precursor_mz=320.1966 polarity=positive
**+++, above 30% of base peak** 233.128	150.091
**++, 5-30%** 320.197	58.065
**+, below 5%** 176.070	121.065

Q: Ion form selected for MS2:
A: [M+H]+
Q: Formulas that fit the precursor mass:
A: C17H25N3O3 (-0.8 ppm), C10H25N9OS (-3.0 ppm), C17H28ClF2N (+4.7 ppm); 9 CHNOPSFCl formulas within 5 ppm
Q: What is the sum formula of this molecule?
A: C17H25N3O3
Q: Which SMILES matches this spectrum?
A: COc1ccccc1C(CNC(=O)NC1CC1)N1CCOCC1
Q: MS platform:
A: Orbitrap ID-X
Q: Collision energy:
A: 20% (normalized)
